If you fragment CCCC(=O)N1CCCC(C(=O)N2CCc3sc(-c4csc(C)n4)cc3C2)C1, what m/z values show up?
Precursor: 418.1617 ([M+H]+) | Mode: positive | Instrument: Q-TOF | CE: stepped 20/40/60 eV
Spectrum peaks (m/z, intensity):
>30%:
418.1631 [C21H28N3O2S2+],112.0764 [C6H10NO+]
5-30%:
348.1207 [C17H22N3OS2+],84.0813 [C5H10N+],182.1184 [C10H16NO2+],220.0257 [C11H10NS2+],237.0522 [C11H13N2S2+],208.0257 [C10H10NS2+],154.1236 [C9H16NO+],187.0460 [C11H9NS+]
<5%:
135.0271,178.9991 [C9H7S2+]
